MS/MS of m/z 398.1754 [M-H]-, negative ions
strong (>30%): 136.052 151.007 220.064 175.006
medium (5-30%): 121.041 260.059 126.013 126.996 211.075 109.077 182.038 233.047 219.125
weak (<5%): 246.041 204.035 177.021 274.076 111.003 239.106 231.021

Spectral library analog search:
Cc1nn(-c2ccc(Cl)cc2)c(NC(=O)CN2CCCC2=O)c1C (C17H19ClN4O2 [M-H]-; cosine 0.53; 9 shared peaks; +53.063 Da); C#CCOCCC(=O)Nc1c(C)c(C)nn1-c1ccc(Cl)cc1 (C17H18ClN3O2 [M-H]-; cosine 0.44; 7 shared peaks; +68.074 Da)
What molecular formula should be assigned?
C21H26ClN5O
Elemental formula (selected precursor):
C21H25ClN5O-
Any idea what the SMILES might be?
Cc1nn(-c2ccc(Cl)cc2)c(NC(=O)C(C)Cc2c(C)nn(C)c2C)c1C
Instrument:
Bruker timsTOF Pro 2
Collision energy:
60 eV
CCS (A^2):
205.1
